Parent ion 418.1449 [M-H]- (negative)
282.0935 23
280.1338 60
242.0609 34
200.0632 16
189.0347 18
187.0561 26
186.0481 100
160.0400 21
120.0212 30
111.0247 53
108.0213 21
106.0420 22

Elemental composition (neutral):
C25H22FNO4
Precursor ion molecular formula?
C25H21FNO4-
Determine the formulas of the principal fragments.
280.1338 C18H18NO2-; 120.0212 C7H4O2-; 111.0247 C6H4FO-
Which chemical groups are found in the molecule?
carboxylic acid, amide, benzene ring, aryl fluoride
Please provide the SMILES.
O=C(O)c1ccc(CN(CC2CC2)C(=O)c2ccc(Oc3ccccc3F)cc2)cc1
Instrument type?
Orbitrap ID-X
CE:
60% (normalized)
